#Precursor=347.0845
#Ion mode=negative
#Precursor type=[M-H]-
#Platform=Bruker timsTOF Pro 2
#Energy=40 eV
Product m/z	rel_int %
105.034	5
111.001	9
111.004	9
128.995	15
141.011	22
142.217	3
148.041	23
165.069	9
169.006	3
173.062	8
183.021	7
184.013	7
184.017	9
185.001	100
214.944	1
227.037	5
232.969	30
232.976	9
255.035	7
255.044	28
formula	C14H21ClN2O4S
smiles	CCC(CC)(CN)NS(=O)(=O)c1ccc(C(=O)OC)c(Cl)c1
